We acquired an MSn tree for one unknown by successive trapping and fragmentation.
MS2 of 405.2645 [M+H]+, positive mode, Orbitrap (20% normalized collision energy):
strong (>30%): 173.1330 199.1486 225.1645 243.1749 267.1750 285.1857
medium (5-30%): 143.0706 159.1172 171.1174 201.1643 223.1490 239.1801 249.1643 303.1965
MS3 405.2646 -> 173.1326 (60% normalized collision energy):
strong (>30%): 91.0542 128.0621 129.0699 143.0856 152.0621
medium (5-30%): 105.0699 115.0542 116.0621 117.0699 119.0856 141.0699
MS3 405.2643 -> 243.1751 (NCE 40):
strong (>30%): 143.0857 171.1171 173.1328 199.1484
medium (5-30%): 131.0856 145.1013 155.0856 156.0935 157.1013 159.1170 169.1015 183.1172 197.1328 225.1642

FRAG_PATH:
C24H37O5+ -(C11H20O5)-> C13H17+
C24H37O5+ -(C7H14O4)-> C17H23O+
formula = C24H36O5
np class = Polyketides; Cyclic polyketides; Monacolins and Monacolin derivatives
smiles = CCC(C)C(=O)OC1CC(C)C=C2C=CC(C)C(CCC3CC(O)CC(=O)O3)C21
name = lovastatin
reported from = Aspergillus terreus, Monascus ruber, among others
